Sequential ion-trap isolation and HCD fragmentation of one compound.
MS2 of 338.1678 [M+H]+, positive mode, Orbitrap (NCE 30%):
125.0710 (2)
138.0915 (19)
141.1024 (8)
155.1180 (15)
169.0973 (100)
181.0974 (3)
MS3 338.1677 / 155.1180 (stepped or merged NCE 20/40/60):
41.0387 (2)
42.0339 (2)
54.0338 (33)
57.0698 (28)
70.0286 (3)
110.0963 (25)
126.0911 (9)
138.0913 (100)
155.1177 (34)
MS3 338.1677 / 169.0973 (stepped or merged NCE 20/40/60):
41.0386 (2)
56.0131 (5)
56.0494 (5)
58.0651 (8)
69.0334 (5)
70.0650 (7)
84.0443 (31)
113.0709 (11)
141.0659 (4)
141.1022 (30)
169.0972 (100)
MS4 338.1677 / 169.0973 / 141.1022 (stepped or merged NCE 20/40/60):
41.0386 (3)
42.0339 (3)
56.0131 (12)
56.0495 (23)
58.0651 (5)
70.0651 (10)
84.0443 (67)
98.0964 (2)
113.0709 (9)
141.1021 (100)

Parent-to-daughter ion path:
C17H22F2N3O2+, minus C9H7F2NO gives C8H15N2O+
C17H22F2N3O2+, minus C9H9F2N gives C8H13N2O2+, minus CO gives C7H13N2O+
{"formula": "C17H21F2N3O2", "smiles": "CC1(C)NC(=O)N(CCCN2CCCc3cc(F)cc(F)c32)C1=O"}
